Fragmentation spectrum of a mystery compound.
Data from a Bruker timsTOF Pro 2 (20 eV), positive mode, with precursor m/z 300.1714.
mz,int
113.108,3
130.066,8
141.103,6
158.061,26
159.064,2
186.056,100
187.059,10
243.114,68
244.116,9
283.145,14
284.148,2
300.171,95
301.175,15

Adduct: [M+H]+
Neutral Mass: 299.1634
Fragments: 243.114 C14H15N2O2+; 186.056 C11H8NO2+; 158.061 C10H8NO+
Formula: C17H21N3O2
Groups: amide; secondary amine; benzene ring; piperazine
Smiles: Cc1nc(-c2ccccc2)oc1C(=O)N1CC(C)NC(C)C1
Name: 3,5-dimethyl-1-(4-methyl-2-phenyl-1,3-oxazole-5-carbonyl)piperazine
